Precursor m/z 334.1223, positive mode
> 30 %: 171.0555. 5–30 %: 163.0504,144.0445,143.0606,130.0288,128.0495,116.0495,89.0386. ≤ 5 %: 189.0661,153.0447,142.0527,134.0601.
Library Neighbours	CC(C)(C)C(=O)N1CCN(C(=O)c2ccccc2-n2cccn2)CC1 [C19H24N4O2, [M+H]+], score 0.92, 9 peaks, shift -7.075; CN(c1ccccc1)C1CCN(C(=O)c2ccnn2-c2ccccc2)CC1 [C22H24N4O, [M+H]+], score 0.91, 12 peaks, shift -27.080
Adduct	[M+H]+
Formula	C16H19N3O3S
Rdbe	9
Smiles	C1(CNC(=O)c2ccnn2-c2ccccc2)CCCS(=O)(=O)C1
Instrument	Orbitrap ID-X
Collision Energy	NCE 60%
